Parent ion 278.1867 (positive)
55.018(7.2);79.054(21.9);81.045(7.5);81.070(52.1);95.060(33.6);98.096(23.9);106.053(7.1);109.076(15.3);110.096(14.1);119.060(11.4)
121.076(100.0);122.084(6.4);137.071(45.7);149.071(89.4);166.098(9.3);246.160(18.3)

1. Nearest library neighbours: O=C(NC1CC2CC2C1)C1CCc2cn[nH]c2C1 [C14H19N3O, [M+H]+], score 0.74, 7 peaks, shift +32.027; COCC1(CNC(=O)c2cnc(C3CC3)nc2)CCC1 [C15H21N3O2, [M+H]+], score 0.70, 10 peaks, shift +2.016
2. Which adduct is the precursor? [M+H]+
3. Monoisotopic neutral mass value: 277.1790
4. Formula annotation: C15H23N3O2
5. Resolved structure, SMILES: C1CCC(CNC(=O)C2CCc3nccn3C2)(OC)C1
6. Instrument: Orbitrap ID-X
7. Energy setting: NCE 60
